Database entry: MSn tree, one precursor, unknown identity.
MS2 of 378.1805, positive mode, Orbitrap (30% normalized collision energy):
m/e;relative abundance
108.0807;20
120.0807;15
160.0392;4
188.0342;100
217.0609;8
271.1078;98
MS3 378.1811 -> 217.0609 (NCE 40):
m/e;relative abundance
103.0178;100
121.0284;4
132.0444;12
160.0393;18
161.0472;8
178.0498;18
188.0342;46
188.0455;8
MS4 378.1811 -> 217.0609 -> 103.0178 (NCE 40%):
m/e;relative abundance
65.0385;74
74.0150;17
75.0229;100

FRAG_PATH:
C22H24N3O3+ -(C11H15N)-> C11H9N2O3+ -(C4H6N2O2)-> C7H3O+
By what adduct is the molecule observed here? [M+H]+
MolecularFormula: C22H23N3O3
Structure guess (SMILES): CN1C(=O)c2ccc(C(=O)N3CCC(N(C)c4ccccc4)CC3)cc2C1=O
